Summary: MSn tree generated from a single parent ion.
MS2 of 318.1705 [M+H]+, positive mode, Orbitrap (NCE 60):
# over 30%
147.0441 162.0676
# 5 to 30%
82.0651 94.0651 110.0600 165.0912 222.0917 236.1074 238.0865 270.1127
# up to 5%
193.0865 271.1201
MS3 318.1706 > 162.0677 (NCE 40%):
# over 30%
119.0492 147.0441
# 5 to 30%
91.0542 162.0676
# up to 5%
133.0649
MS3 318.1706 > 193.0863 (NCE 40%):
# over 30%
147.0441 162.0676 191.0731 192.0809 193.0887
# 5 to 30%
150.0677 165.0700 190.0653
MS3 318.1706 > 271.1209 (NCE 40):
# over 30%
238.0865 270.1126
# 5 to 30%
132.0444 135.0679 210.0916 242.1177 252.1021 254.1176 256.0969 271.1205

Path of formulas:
C18H24NO4+ -(C8H14NO2)-> C10H10O2+
C18H24NO4+ -(C7H11NO)-> C11H13O3+
C18H24NO4+ -(C2H7O)-> C16H17NO3+
Question: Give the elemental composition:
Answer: C18H23NO4
Question: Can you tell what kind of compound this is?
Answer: Benzoquinolines
Question: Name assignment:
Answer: Galanthine
Question: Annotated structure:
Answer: COc1cc2c(cc1OC)C1C(O)C(OC)C=C3CCN(C2)C31
